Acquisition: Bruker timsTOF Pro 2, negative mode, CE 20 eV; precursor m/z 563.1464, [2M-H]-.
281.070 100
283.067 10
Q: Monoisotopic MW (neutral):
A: 282.0771
Q: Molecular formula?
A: C13H15ClN2O3
